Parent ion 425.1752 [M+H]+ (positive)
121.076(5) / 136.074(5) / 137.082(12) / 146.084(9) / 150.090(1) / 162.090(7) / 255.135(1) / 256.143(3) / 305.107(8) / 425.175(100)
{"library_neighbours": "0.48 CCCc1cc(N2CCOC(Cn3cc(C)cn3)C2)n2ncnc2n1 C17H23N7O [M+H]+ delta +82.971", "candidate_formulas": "C21H24N6O2S (-0.5 ppm), C13H28N8O4S2 (+1.0 ppm), C15H29ClF4N4OS (-1.8 ppm), C20H28N2O6S (+2.6 ppm), C23H33ClOS2 (+4.2 ppm); 89 CHNOPSFCl formulas within 5 ppm", "formula": "C21H24N6O2S", "fragments": "305.107 C14H17N4O2S+, 146.084 C9H10N2+, 137.082 C6H9N4+", "smiles": "CCc1ccc(S(=O)(=O)c2cnc(N3CCN(c4ccccn4)CC3)nc2N)cc1", "name": "5-(4-ETHYLBENZENESULFONYL)-2-[4-(PYRIDIN-2-YL)PIPERAZIN-1-YL]PYRIMIDIN-4-AMINE", "instrument": "Orbitrap ID-X", "collision_energy": "NCE 20"}
